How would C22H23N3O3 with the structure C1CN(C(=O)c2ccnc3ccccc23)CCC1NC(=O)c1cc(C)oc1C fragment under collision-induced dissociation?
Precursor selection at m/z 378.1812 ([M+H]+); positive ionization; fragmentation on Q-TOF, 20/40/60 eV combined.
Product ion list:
378.183 | 100
239.118 | 3
185.072 | 4
156.046 | 5
130.066 | 42
129.058 | 7
128.050 | 9
123.045 | 65
Ion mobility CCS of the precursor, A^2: 199.3
